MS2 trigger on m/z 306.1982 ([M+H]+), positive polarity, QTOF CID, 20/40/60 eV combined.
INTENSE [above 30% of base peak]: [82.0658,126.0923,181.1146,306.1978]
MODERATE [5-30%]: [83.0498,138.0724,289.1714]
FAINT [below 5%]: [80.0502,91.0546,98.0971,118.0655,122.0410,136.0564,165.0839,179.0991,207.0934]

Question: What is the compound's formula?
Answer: C17H24FN3O
Question: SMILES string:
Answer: O=C(CC1CCNCC1)N1CCN(c2ccccc2F)CC1
